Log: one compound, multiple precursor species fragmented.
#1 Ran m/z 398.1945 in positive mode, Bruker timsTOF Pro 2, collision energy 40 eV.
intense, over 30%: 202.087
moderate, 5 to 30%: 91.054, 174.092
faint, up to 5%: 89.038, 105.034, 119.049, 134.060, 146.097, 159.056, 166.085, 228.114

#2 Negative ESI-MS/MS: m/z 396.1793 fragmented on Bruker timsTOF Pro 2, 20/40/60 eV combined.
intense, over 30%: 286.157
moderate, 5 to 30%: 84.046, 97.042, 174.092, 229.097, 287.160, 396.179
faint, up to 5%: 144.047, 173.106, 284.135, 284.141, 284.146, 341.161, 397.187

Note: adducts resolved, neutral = 397.1872 from 398.1945 as [M+H]+, 397.1866 from 396.1793 as [M-H]-.
{"formula": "C19H23N7O3", "fragments": "from the [M-H]- precursor, 286.157 C16H20N3O2-; 229.097 C13H13N2O2-; 174.092 C11H12NO-; 84.046 C4H6NO-", "smiles": "O=C(Cn1cnnn1)N1CCN(C(=O)c2ccc(CN3CCCC3=O)cc2)CC1", "name": "1-[(4-{4-[2-(1H-1,2,3,4-tetrazol-1-yl)acetyl]piperazine-1-carbonyl}phenyl)methyl]pyrrolidin-2-one"}
